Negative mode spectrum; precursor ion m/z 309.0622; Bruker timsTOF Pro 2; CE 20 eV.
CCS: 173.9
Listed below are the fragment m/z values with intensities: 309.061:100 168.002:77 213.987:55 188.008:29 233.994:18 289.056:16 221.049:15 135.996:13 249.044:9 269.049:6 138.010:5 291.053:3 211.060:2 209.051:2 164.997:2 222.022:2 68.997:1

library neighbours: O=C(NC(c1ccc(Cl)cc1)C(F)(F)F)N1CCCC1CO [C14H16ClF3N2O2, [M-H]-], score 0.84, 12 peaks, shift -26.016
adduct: [M-H]-
neutral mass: 310.0696
formula: C12H14ClF3N2O2
fragments: 289.056 C12H12ClF2N2O2-; 233.994 C9H4ClF3NO-; 213.987 C9H3ClF2NO-; 188.008 C8H5ClF2N-; 168.002 C8H4ClFN-
smiles: N(C)(CCO)C(=O)NC(c1ccc(Cl)cc1)C(F)(F)F
